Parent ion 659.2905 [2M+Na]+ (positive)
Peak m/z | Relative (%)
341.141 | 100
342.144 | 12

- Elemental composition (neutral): C13H20F2N4O3
- Propose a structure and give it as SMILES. CC1CCN(C(=O)Nc2cc(OC(F)F)n(C)n2)CC(C)O1
- Instrument: Bruker timsTOF Pro 2
- Energy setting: 40 eV
- CCS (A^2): 257.1
